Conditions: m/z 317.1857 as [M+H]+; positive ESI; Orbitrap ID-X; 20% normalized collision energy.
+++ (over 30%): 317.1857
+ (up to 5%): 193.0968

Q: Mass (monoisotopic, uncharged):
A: 316.1787
Q: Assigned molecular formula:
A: C18H24N2O3
Q: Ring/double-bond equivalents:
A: 8
Q: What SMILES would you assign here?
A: CN1CCOc2ccc(NC(=O)CCC3CCCC3)cc2C1=O
